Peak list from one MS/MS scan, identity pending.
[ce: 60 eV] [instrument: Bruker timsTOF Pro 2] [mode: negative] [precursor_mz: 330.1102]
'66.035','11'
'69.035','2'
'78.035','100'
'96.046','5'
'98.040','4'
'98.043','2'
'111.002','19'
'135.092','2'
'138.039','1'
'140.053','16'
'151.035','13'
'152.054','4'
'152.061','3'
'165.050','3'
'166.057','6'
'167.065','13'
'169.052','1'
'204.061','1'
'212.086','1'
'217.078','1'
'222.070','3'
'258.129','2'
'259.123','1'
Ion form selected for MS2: [M-H]-. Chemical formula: C14H19F2N3O2S. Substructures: urea, thiazole. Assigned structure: CC1(C)CCc2sc(NC(=O)N3CCOCC(F)(F)C3)nc21.
